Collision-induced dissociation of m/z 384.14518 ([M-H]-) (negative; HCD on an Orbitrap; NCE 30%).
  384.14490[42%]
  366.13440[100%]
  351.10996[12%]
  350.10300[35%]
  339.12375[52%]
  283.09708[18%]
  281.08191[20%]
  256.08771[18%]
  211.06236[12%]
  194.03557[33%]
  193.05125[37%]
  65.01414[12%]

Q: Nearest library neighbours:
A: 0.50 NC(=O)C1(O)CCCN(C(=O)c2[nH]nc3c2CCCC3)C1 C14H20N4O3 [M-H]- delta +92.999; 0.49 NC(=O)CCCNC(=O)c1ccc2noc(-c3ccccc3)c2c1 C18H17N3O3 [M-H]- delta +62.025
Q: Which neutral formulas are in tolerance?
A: C12H25FN5O6P (-0.5 ppm), C9H23F4N7O3S (+1.4 ppm), C15H24N5O5P (+2.5 ppm), C22H19N5O2 (-3.7 ppm), C15H24F4N3O2P (-4.6 ppm); 43 CHNOPSFCl formulas within 5 ppm
Q: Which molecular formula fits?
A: C22H19N5O2
Q: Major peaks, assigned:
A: 366.13440 C22H16N5O-, 339.12375 C21H15N4O-, 193.05125 C11H5N4-
Q: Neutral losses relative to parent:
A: H2O (water) to 366.13440, CH3NO (formamide (or NH3 + CO)) to 339.12375
Q: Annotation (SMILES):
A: Cc1ccc(C(=O)NC2CC2)cc1-n1ncc(C(=O)c2cccc(C#N)c2)c1N
Q: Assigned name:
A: Acumapimod
